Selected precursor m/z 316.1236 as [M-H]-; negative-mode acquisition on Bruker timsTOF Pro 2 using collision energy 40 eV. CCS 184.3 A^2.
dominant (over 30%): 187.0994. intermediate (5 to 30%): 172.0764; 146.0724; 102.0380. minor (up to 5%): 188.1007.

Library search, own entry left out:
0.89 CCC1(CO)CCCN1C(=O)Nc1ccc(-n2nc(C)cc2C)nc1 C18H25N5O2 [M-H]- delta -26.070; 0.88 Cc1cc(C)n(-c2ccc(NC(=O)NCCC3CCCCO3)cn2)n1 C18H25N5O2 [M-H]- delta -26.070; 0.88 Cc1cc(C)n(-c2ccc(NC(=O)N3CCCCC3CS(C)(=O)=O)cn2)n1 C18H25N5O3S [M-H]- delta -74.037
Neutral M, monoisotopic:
317.1310
Provide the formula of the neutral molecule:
C15H19N5OS
Which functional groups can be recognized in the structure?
urea; thioether; pyridine; pyrazole
Output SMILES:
Cc1cc(C)n(-c2ccc(NC(=O)N3CCSCC3)cn2)n1
